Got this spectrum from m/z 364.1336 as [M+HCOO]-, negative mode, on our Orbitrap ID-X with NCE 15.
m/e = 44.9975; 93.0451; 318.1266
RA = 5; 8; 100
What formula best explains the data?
C16H21N3O2S
What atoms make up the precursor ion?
C17H22N3O4S-
From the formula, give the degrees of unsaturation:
8
Which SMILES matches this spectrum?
CC(C)(C)c1ccc(S(=O)(=O)N2CCc3nc[nH]c3C2)cc1
